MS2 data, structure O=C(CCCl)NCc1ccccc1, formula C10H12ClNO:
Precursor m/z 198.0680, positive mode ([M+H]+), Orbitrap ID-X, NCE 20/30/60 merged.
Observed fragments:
strong (>30%): 91.0539
medium (5-30%): 65.0384 198.0681
weak (<5%): 86.0033 120.0208
